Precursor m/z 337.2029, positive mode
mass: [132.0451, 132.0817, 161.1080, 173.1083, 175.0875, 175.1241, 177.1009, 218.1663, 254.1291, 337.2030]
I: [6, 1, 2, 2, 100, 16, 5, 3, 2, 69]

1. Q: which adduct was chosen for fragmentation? [M+H]+
2. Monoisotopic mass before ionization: 336.1950
3. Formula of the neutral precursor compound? C20H24N4O
4. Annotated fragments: 175.1241 C11H15N2+, 175.0875 C10H11N2O+, 132.0451 C8H6NO+
5. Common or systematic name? [(1,3-benzoxazol-2-yl)methyl](methyl){[(2R,3S)-1-methyl-2-(pyridin-3-yl)pyrrolidin-3-yl]methyl}amine
6. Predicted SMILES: C1CN(C)C(c2cccnc2)C1CN(C)Cc1nc2ccccc2o1
7. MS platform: Bruker timsTOF Pro 2
8. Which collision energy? 20 eV
9. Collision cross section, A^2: 178.8
